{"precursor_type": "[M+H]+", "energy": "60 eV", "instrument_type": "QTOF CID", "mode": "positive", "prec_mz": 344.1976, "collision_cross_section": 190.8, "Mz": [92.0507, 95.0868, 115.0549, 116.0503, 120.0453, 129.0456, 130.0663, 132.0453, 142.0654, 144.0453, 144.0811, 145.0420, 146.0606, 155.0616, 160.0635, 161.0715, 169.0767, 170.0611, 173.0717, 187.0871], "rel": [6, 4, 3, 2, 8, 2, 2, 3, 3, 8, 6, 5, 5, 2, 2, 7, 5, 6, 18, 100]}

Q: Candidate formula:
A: C19H25N3O3
Q: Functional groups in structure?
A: amide, alcohol, benzene ring, pyrimidine
Q: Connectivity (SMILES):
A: O=C(CCCc1nc2ccccc2c(=O)[nH]1)NCC(O)C1CCCC1
Q: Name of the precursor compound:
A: N-(2-cyclopentyl-2-hydroxyethyl)-4-(4-oxo-3,4-dihydroquinazolin-2-yl)butanamide
